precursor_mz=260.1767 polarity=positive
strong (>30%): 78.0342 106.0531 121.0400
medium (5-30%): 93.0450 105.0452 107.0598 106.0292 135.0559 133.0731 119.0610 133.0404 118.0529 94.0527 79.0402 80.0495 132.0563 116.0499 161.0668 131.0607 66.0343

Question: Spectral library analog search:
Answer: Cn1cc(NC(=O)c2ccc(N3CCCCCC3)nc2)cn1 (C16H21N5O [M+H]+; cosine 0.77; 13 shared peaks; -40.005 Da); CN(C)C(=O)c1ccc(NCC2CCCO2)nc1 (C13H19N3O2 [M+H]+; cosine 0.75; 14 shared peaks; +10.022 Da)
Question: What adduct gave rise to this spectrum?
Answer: [M+H]+
Question: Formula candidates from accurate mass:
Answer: C13H26NO2P (-2.7 ppm), C14H26ClNO (-3.4 ppm), C15H21N3O (+3.7 ppm), C8H18FN9 (+9.7 ppm); 7 CHNOPSFCl formulas within 10 ppm
Question: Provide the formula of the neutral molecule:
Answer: C15H21N3O
Question: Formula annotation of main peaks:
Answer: 121.0400 C6H5N2O+; 106.0531 C6H6N2+; 78.0342 C5H4N+
Question: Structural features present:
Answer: amide; pyridine
Question: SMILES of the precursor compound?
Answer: C=CCNC(=O)c1ccc(N2CCCCCC2)nc1
Question: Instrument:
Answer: Bruker timsTOF Pro 2
Question: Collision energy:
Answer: 60 eV
Question: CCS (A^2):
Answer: 167.3
